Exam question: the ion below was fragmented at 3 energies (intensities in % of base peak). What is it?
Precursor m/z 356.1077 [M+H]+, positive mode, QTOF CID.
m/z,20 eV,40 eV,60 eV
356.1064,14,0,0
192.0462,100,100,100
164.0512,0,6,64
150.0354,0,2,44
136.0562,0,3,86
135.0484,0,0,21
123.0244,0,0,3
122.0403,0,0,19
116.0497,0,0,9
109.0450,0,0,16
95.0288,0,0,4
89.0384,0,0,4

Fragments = 192.0462 C10H7FNO2+; 164.0512 C9H7FNO+; 150.0354 C8H5FNO+; 136.0562 C8H7FN+; 135.0484 C5H11O2S+; 122.0403 C7H5FN+; 109.0450 C7H6F+
Formula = C15H18FN3O4S
Smiles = CNS(=O)(=O)C1CCN(C(=O)c2cc3c(cc2F)NC(=O)CC3)C1
